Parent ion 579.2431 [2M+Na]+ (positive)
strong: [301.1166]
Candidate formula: C14H18N2O4. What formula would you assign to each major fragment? 301.1166 C14H18N2NaO4+. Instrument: Bruker timsTOF Pro 2. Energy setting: 40 eV. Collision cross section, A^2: 225.5.
